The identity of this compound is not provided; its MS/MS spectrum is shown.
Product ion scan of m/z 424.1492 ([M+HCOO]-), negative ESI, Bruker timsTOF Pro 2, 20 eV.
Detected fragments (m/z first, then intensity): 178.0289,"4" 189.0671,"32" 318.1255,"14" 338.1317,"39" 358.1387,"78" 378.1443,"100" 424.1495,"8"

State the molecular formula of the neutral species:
C19H20F3N3O2
Proposed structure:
CNC(=O)c1ccc(CNC(=O)NC(C)c2ccc(C(F)(F)F)cc2)cc1
